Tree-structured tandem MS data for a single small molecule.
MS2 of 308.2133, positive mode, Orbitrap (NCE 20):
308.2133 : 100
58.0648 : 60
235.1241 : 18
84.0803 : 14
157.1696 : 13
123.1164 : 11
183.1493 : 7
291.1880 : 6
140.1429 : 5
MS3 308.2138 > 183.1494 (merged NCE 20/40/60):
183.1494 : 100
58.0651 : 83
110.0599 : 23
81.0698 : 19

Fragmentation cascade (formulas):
C17H27FN3O+ -(C7H8FN)-> C10H19N2O+
{"adduct": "[M+H]+", "formula": "C17H26FN3O", "smiles": "CC1(C)CC(NC(=O)NCc2cccc(F)c2)CC(C)(C)N1"}
